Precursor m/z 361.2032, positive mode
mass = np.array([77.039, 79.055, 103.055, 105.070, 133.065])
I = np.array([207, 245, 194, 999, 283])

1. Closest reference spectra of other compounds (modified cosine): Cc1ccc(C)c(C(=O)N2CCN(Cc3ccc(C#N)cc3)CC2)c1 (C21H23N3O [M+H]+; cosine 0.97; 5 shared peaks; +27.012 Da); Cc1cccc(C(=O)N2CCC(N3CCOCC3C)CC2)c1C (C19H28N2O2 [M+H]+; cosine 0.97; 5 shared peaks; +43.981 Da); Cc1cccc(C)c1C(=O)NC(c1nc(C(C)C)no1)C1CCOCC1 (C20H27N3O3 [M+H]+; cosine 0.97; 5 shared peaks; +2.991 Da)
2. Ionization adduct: [M+H]+
3. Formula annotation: C22H24N4O
4. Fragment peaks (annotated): 133.065 C9H9O+; 105.070 C8H9+; 79.055 C6H7+
5. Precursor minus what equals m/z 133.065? C13H16N4
6. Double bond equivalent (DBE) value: 13
7. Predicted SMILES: c1(C)cc(C)cc(C(=O)N2CCC(c3nc(-c4ccccc4)n[nH]3)CC2)c1
8. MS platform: Bruker timsTOF Pro 2
9. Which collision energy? 60 eV
10. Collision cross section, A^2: 191.8
